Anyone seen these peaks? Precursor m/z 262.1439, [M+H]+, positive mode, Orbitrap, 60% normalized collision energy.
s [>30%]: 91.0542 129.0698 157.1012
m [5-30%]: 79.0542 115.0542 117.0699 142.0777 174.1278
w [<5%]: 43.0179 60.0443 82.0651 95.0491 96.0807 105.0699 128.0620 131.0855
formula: C15H19NO3
smiles: CC(=O)NC1(C(=O)O)CCC(c2ccccc2)CC1
